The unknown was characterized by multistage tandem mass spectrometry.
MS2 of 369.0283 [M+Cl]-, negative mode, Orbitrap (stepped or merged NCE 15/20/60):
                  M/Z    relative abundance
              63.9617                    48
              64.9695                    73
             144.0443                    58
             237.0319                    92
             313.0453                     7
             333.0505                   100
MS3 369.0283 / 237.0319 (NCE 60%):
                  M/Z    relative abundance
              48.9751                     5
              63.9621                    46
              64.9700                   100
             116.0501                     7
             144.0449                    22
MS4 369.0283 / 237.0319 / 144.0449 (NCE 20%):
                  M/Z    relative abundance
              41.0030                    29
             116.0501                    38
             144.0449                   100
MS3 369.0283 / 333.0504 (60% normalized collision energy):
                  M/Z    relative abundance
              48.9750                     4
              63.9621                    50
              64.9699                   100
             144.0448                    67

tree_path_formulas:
C13H13ClF3N2O3S-, minus ClH gives C13H12F3N2O3S-
{"formula": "C13H13F3N2O3S", "smiles": "O=S(=O)(CCC(F)(F)F)NCc1cncc(-c2ccco2)c1"}
